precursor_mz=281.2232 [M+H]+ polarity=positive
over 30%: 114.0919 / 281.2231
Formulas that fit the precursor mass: C9H28N8S (+0.6 ppm), C13H29FN2O3 (-1.1 ppm), C16H28N2O2 (+3.0 ppm); 6 CHNOPSFCl formulas within 10 ppm. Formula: C16H28N2O2. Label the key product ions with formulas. 114.0919 C6H12NO+. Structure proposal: O=C(C1CCCN1CCO)N1CCCC1C1CCCC1. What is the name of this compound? 2-[(2S)-2-(2-cyclopentylpyrrolidine-1-carbonyl)pyrrolidin-1-yl]ethan-1-ol. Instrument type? Bruker timsTOF Pro 2. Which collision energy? 20 eV. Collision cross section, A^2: 169.6.
